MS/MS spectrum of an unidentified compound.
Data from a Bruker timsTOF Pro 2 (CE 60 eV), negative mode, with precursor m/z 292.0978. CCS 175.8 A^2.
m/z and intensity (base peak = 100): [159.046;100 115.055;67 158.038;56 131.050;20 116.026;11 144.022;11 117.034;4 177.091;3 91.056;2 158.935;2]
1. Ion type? [M-H]-
2. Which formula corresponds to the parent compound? C18H15NO3
3. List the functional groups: amide, benzene ring
4. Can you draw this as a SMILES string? Cc1ccc(NC(=O)c2cc(=O)c3cc(C)ccc3o2)cc1
